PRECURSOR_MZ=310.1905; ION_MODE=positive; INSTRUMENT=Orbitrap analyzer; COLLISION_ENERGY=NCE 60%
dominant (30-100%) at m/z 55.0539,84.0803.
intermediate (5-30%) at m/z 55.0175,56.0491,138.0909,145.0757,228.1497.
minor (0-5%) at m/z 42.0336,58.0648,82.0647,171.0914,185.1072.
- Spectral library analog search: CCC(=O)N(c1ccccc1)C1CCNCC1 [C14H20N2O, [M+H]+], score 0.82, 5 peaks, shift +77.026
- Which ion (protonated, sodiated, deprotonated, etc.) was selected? [M+H]+
- Determine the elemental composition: C19H23N3O
- Ion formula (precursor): C19H24N3O+
- Any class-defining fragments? 84.0803 = tetrahydropyridinium (piperidine type)
- Connectivity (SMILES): O=C(C1CCC1)N1CCC(c2cnn(-c3ccccc3)c2)CC1
- Library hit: 1-CYCLOBUTANECARBONYL-4-(1-PHENYL-1H-PYRAZOL-4-YL)PIPERIDINE
